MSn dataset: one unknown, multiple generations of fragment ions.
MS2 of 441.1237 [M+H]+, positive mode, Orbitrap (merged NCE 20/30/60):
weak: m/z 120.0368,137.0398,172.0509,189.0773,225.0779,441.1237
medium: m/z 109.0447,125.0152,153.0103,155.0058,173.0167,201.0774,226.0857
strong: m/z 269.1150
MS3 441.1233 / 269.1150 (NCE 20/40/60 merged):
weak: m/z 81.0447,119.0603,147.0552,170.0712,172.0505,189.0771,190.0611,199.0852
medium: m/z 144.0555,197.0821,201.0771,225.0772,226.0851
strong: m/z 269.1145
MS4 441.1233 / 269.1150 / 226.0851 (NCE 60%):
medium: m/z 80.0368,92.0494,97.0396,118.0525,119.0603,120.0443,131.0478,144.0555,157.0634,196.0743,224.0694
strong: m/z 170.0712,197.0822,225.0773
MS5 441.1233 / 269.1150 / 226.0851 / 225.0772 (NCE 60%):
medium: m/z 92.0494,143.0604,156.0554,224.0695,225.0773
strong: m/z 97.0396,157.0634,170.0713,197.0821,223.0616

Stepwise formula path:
C21H19ClFN6O2+, minus C8H6ClFO gives C13H13N6O+, minus CH3N2 gives C12H10N4O+, minus H gives C12H9N4O+
Elemental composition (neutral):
C21H18ClFN6O2
Please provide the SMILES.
Cn1nccc1Nc1nccc(-c2ccn(C(CO)c3ccc(Cl)c(F)c3)c(=O)c2)n1
Substance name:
Ravoxertinib
